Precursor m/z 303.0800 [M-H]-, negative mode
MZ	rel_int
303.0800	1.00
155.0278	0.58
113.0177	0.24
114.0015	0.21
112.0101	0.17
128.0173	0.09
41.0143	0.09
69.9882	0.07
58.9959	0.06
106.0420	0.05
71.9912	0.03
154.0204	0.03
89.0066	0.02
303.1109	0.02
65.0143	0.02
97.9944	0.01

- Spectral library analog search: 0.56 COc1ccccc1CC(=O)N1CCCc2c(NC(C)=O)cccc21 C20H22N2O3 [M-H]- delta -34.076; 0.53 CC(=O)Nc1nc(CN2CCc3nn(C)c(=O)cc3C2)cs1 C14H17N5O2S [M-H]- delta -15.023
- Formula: C15H16N2O3S
- Which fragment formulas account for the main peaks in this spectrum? 155.0278 C6H7N2OS-, 113.0177 C4H5N2S-, 112.0101 C4H4N2S-
- SMILES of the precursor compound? COc1ccc(CC(=O)Nc2nc(C)c(C(C)=O)s2)cc1
- Instrument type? Orbitrap ID-X, MSn scans merged into one pseudo-MS2
- Collision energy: merged NCE 20/40/45/60
